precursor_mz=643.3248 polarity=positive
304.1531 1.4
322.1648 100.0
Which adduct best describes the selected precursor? [2M+H]+. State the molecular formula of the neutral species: C17H23NO5. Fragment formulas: 322.1648 C17H24NO5+. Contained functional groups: carboxylic acid, amide, alcohol, methoxy, benzene ring. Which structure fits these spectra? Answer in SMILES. COc1cc(C(=O)O)ccc1CCNC(=O)C1CCC(O)CC1. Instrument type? Bruker timsTOF Pro 2. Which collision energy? 20 eV. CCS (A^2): 244.0.
